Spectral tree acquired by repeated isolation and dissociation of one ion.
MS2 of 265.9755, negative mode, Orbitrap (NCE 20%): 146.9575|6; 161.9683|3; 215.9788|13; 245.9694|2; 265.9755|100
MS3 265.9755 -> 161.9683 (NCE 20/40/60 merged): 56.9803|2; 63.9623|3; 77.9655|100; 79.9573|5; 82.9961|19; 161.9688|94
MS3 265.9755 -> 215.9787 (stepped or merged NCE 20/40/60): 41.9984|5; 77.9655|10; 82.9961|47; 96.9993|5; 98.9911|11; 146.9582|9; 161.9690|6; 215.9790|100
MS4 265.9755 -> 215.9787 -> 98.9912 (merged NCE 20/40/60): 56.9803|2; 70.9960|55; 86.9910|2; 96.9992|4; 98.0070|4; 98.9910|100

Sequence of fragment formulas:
C8H6F2NO3S2- -(C4H2F2O)-> C4H4NO2S2-
C8H6F2NO3S2- -(CF2)-> C7H6NO3S2-
Precursor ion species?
[M-H]-
Formula:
C8H7F2NO3S2
Any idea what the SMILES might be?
FC1(F)CC1C(=O)NS(=O)(=O)c1cccs1
